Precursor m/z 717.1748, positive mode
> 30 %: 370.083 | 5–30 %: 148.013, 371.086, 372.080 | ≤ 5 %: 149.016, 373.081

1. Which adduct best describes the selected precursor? [2M+Na]+
2. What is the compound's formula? C18H18ClNO4
3. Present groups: amide, benzene ring, aryl chloride
4. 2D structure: Cc1occc(=O)c1OCC(=O)N1CC(C)(C)c2ccc(Cl)cc21
5. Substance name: 3-[2-(6-chloro-3,3-dimethyl-2,3-dihydro-1H-indol-1-yl)-2-oxoethoxy]-2-methyl-4H-pyran-4-one
6. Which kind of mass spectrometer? Bruker timsTOF Pro 2
7. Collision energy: 60 eV
8. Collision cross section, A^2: 249.3
